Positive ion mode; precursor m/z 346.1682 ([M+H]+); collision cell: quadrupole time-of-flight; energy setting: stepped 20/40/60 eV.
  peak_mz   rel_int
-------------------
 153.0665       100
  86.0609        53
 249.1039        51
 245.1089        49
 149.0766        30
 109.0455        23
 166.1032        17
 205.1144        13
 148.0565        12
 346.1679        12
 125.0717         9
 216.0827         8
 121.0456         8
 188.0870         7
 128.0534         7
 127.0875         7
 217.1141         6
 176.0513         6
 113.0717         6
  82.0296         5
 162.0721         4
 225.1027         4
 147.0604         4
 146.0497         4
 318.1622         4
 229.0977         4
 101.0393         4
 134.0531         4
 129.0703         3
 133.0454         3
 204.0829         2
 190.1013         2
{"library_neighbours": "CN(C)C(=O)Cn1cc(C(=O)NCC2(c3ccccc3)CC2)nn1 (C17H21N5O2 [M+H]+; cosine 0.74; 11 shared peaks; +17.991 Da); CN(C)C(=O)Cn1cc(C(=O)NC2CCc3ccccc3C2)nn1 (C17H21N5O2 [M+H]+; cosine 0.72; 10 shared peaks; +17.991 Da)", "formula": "C17H20FN5O2", "smiles": "CN(C)C(=O)Cn1cc(C(=O)N2CCCC2c2cccc(F)c2)nn1"}
